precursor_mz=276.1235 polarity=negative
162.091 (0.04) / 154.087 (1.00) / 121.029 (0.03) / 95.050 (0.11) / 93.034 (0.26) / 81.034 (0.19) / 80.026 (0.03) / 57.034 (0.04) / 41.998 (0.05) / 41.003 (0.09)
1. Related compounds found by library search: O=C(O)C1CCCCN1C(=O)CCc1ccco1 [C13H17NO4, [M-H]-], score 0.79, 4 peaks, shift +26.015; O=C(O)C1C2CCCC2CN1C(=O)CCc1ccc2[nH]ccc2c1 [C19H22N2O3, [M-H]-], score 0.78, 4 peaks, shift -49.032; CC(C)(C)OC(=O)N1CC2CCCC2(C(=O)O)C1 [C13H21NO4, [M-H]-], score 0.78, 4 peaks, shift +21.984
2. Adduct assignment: [M-H]-
3. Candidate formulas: C9H20N5O3P (+1.4 ppm), C13H21F2NOS (-1.5 ppm), C15H19NO4 (-2.3 ppm), C6H18F3N7S (+4.1 ppm); 9 CHNOPSFCl formulas within 5 ppm
4. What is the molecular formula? C15H19NO4
5. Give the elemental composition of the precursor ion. C15H18NO4-
6. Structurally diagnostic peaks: 41.998 = cyanate
7. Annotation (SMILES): C1C(C(=O)O)C12CCN(C(=O)Cc1ccc(C)o1)CC2
8. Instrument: Orbitrap ID-X
9. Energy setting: NCE 60
